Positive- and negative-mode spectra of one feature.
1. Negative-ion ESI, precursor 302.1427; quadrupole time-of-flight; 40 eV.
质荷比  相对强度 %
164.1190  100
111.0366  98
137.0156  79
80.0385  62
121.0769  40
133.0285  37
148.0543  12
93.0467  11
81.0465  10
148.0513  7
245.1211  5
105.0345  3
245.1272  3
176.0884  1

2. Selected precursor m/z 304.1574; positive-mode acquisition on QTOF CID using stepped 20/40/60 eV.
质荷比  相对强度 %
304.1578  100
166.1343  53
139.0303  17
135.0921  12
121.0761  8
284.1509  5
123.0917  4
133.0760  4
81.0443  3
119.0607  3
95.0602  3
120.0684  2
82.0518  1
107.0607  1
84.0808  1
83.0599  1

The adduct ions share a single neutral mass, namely 303.1500 from 302.1427 as [M-H]-; 303.1501 from 304.1574 as [M+H]+.
Formula	C15H18FN5O
Fragments	from the [M+H]+ precursor, 284.1509 C15H18N5O+, 166.1343 C9H16N3+, 139.0303 C6H4FN2O+, 135.0921 C8H11N2+, 121.0761 C7H9N2+
Smiles	CN(CC1CCc2nccn2C1)C(=O)Nc1ccncc1F
